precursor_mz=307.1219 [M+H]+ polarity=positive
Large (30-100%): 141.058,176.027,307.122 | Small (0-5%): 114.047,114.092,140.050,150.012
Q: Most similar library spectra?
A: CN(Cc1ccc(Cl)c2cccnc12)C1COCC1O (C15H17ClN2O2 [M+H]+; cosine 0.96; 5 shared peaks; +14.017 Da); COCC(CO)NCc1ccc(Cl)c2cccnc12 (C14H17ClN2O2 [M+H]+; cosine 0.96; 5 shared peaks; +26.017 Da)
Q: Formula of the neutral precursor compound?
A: C16H19ClN2O2
Q: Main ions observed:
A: 176.027 C10H7ClN+, 141.058 C10H7N+, 140.050 C10H6N+
Q: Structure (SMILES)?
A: COC1CC(CO)N(Cc2ccc(Cl)c3cccnc23)C1
Q: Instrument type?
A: Bruker timsTOF Pro 2
Q: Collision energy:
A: 20/40/60 eV combined
